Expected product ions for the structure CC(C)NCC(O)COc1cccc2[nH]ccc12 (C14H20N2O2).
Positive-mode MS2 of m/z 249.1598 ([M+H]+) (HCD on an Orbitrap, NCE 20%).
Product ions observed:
Ion m/z & int & Ion \\
72.081 & 65 & C4H10N+ \\
74.060 & 44 & C3H8NO+ \\
98.096 & 61 & C6H12N+ \\
116.107 & 532 & C6H14NO+ \\
134.060 & 21 & C8H8NO+ \\
146.060 & 73 & C9H8NO+ \\
172.076 & 170 & C11H10NO+ \\
249.160 & 999 & C14H21N2O2+ \\
